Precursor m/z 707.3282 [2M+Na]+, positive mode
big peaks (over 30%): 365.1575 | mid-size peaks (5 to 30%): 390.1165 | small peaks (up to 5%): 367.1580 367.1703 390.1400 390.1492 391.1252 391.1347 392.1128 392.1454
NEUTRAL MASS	342.1692
FORMULA	C18H22N4O3
PRECURSOR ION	C36H44N8NaO6+
INSTRUMENT	Bruker timsTOF Pro 2
COLLISION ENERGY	20 eV
CCS	253.3
